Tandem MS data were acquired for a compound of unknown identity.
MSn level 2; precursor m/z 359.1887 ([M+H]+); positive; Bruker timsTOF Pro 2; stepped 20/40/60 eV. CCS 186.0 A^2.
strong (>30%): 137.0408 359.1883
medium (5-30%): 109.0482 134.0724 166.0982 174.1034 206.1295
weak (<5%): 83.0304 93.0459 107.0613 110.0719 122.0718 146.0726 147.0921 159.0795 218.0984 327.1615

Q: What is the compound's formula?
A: C19H23FN4O2
Q: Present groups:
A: amide, methoxy, benzene ring, pyrrolidine, pyrimidine, aryl fluoride
Q: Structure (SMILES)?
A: COC1CC(CNC(=O)c2cccc(C)c2F)N(c2cc(C)ncn2)C1
